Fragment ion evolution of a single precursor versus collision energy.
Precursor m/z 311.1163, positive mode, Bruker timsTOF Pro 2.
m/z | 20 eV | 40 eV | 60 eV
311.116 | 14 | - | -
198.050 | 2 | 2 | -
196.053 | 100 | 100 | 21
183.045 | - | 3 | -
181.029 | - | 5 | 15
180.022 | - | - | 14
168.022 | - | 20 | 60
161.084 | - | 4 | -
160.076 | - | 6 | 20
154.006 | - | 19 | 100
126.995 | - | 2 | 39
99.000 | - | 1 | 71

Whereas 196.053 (C10H11ClNO+) is the most intense fragment under gentle conditions, 154.006 (C7H5ClNO+) prevails under harsh ones.
1. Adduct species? [M+H]+
2. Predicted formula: C15H19ClN2O3
3. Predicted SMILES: CC1CN(CC(=O)N2CCOCC2)c2cccc(Cl)c2O1
